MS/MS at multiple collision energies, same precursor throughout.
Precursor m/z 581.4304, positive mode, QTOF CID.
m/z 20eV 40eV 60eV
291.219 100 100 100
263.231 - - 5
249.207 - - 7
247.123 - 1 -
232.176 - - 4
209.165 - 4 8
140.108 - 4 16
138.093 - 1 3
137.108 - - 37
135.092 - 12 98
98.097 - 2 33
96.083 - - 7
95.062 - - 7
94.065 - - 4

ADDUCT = [2M+H]+
FRAGMENTS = 291.219 C16H27N4O+, 140.108 C8H14NO+, 137.108 C8H13N2+, 135.092 C8H11N2+, 98.097 C6H12N+
FORMULA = C16H26N4O
SMILES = CC(=O)N1CCC(CN2CCCC2c2cnn(C)c2)CC1
